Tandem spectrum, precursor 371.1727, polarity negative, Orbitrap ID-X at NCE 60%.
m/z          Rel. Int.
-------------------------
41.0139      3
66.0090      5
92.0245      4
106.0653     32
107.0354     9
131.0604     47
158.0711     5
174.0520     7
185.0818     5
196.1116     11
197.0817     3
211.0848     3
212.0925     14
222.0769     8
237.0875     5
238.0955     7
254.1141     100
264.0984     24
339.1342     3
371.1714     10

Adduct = [M-H]-
Formula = C20H20N8
Fragments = 264.0984 C13H10N7-, 254.1141 C12H12N7-, 237.0875 C12H9N6-, 174.0520 C6H4N7-, 106.0653 C7H8N-
Name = GNF-Pf-285
Smiles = Cc1ccc(Nc2nc3c(N)nnc(N)c3nc2Nc2ccc(C)cc2)cc1
